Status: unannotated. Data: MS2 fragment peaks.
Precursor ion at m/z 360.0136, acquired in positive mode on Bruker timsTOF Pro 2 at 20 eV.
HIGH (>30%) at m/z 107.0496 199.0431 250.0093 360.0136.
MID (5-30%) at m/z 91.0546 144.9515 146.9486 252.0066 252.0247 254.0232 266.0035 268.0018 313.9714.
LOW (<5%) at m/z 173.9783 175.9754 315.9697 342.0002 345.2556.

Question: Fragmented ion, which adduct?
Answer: [M+H]+
Question: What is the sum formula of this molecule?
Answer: C14H14ClNO4S2
Question: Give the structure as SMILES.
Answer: O=C(NCc1ccc(S(=O)(=O)CCO)cc1)c1ccc(Cl)s1
